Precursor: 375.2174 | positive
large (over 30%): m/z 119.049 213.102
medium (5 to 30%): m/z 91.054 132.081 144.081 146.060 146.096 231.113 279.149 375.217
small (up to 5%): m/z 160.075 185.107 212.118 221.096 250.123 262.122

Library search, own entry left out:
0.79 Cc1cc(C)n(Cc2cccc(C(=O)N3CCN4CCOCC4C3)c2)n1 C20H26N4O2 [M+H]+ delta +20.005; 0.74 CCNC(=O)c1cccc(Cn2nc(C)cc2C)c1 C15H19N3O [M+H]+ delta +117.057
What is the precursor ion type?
[M+H]+
Formula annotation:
C23H26N4O
Molecular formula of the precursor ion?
C23H27N4O+
Which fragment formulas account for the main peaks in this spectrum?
279.149 C18H19N2O+; 213.102 C13H13N2O+; 146.096 C10H12N+; 146.060 C9H8NO+; 144.081 C10H10N+; 132.081 C9H10N+; 119.049 C8H7O+; 91.054 C7H7+
What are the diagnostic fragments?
91.054 = benzyl/tropylium
Enter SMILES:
c1ccccc1C1CN(C(=O)c2cccc(Cn3nc(C)cc3C)c2)CC1N
Substance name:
(3S,4R)-1-{3-[(3,5-dimethyl-1H-pyrazol-1-yl)methyl]benzoyl}-4-phenylpyrrolidin-3-amine
Instrument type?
Orbitrap ID-X
Energy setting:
NCE 30%
